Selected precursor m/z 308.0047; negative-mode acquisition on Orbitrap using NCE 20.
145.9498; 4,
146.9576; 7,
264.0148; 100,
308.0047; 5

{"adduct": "[M-H]-", "candidate_formulas": "C14H4FN5OS (-0.3 ppm), C15H10Cl2FNO (-1.2 ppm), C18H9Cl2N (+2.5 ppm), C13H11NO4S2 (-3.1 ppm), C11H5F2N5O2S (-4.0 ppm); 33 CHNOPSFCl formulas within 5 ppm", "formula": "C13H11NO4S2", "neutral_losses": "CO2 (carbon dioxide) to 264.0148", "smiles": "O=C(O)c1cc(S(=O)(=O)N2CCc3ccccc32)cs1"}
